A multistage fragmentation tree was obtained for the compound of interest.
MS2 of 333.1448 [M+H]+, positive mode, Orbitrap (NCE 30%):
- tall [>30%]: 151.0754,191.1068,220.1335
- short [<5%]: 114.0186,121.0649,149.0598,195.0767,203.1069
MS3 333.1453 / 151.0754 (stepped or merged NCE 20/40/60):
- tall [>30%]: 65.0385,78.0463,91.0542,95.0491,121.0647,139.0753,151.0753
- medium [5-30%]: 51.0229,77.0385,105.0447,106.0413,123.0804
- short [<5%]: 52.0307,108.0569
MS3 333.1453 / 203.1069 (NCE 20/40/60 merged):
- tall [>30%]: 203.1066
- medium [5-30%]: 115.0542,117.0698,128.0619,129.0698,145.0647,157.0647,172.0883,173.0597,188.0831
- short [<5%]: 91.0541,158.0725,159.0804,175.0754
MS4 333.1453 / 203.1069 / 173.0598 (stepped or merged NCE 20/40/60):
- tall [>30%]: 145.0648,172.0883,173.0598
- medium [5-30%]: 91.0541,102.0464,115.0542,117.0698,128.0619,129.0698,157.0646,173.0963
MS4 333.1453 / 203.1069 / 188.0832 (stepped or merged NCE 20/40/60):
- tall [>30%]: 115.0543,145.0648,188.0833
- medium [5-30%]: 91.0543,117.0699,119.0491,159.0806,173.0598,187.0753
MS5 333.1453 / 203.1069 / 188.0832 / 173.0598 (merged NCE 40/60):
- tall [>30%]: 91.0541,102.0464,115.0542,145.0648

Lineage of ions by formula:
C17H21N2O5+, minus C8H10N2O3 gives C9H11O2+
C17H21N2O5+, minus C4H6N2O3 gives C13H15O2+, minus C2H6 gives C11H9O2+
C17H21N2O5+, minus C4H6N2O3 gives C13H15O2+, minus CH3 gives C12H12O2+, minus CH3 gives C11H9O2+
1. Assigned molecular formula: C17H20N2O5
2. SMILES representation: COc1ccc(OC)c(C2CCCN2Cc2nc(C(=O)O)co2)c1
